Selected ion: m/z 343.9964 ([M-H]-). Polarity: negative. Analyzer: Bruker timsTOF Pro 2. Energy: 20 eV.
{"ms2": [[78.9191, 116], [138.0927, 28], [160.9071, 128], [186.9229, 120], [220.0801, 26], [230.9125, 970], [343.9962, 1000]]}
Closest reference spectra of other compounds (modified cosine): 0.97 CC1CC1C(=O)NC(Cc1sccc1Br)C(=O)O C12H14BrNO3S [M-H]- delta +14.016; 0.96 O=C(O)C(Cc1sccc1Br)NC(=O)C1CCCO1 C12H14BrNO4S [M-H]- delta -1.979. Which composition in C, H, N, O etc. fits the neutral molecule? C13H16BrNO3S. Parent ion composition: C13H15BrNO3S-. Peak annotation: 230.9125 C7H4BrO2S-; 186.9229 C6H4BrS-; 160.9071 C4H2BrS-; 78.9191 Br-. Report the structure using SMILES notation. CCC1(C(=O)NC(Cc2sccc2Br)C(=O)O)CC1.
